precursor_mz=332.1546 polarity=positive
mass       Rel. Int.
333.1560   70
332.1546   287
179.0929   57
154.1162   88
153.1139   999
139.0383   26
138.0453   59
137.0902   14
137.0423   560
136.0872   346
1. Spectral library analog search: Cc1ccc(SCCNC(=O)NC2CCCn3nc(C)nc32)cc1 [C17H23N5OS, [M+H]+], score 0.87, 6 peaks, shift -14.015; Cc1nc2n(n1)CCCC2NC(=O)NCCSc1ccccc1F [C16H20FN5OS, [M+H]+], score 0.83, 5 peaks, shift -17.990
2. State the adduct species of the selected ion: [M+H]+
3. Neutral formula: C16H21N5OS
4. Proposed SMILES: CSc1ccc(CNC(=O)NC2CCCn3nc(C)nc32)cc1
5. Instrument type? Bruker timsTOF Pro 2
6. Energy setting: 20 eV
7. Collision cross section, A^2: 178.5
